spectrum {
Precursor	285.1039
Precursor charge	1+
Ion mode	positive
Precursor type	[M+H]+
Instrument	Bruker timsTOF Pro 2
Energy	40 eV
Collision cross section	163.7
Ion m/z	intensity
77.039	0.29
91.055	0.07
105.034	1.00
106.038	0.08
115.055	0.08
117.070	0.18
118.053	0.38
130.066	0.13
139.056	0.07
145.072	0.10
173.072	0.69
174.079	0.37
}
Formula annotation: C16H13FN2O2. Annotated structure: n1nc(C(C)Oc2ccccc2F)oc1-c1ccccc1.
